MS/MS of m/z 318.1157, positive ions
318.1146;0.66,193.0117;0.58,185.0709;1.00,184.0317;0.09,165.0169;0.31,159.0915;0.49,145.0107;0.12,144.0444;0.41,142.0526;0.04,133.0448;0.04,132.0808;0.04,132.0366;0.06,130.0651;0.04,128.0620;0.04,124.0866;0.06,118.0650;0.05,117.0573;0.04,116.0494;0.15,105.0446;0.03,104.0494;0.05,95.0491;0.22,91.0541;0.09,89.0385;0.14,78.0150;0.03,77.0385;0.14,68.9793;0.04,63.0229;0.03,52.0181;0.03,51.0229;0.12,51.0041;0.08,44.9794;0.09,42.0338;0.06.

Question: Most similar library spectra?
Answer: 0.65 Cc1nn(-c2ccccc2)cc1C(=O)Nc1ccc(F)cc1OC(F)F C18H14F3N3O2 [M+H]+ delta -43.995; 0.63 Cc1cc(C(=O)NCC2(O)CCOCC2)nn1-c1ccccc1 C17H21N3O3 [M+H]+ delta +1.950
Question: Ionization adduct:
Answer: [M+H]+
Question: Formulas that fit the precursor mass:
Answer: C11H18F3NO6 (-0.6 ppm), C8H21FN5O3PS (-0.8 ppm), C15H13F2N5O (-1.2 ppm), C9H23N3O5S2 (+1.6 ppm), C12H19F4NO2S (+3.7 ppm); 25 CHNOPSFCl formulas within 5 ppm
Question: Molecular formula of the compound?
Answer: C15H13F2N5O
Question: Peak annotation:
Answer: 185.0709 C11H9N2O+; 159.0915 C10H11N2+; 77.0385 C6H5+
Question: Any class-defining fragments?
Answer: 77.0385 = phenyl
Question: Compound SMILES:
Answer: Cc1nn(-c2ccccc2)cc1C(=O)Nc1cnn(C(F)F)c1
Question: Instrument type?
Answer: Orbitrap ID-X, MSn scans merged into one pseudo-MS2
Question: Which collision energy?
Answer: stepped or merged NCE 20/40/45/60
